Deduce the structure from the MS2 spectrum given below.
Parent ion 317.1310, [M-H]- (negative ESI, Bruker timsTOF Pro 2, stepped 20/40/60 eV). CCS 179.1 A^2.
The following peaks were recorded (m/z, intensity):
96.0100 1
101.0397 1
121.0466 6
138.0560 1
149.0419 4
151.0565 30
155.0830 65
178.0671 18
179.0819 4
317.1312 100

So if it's [M-H]-, the molecule itself is 317.1310 + 1.0073 = 318.1383 Da.
Formula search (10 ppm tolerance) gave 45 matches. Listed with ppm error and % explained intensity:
C17H19FN2O3 +1.0 ppm, 100%
C14H20F2N2O4 -2.6 ppm, 100%
C12H20ClFN6O +3.7 ppm, 100%
C11H20FN6O2P +4.2 ppm, 100%
C10H16F2N8O2 +5.8 ppm, 100%
Coverage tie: C17H19FN2O3 and C14H20F2N2O4. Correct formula C17H19FN2O3, mass error +1.0 ppm, RDBE 9.
Given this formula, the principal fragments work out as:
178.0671 C10H9FNO-, loss of C7H9NO2
155.0830 C7H11N2O2-, loss of C10H7FO
151.0565 C9H8FO-, loss of C8H10N2O2
149.0419 C9H6FO-, loss of C8H12N2O2
121.0466 C8H6F-, loss of C9H12N2O3
Structure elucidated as Cc1c(CNC(=O)C2CCN(C)C(=O)C2)oc2ccc(F)cc12; its formula is C17H19FN2O3.
